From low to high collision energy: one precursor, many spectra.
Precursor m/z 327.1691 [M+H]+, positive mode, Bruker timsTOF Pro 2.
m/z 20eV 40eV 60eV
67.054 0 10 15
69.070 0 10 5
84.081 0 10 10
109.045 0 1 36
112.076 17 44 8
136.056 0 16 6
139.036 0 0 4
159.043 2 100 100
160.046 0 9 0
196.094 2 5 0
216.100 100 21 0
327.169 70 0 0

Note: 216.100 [C11H13F3N+] is the top peak at low CE, replaced by 159.043 [C8H6F3+] once the energy is high.
Formula: C17H21F3N2O
Smiles: NC1CCC(C(=O)N(Cc2ccccc2C(F)(F)F)C2CC2)C1
